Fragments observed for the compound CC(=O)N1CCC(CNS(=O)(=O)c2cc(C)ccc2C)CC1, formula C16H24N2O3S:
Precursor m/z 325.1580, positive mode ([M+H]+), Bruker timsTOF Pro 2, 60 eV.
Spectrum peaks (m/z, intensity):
m/z 105.070 100; 98.097 87; 77.039 73; 79.055 69; 103.055 54; 96.081 10; 112.076 6; 70.066 5; 69.071 3; 68.050 2
Ion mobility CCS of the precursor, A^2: 175.2
